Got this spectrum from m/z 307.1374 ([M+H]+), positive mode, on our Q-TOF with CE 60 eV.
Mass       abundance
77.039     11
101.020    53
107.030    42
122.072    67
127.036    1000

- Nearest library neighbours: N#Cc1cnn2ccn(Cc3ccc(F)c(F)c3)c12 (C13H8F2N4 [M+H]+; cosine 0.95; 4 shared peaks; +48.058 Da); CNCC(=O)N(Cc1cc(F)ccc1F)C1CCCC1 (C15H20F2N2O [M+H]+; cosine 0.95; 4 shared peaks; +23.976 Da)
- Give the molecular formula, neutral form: C15H16F2N4O
- Note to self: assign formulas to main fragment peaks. 127.036 C7H5F2+
- What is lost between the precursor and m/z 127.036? C8H12N4O
- SMILES: CN(Cc1c(F)cccc1F)C(=O)C1CCc2nncn2C1
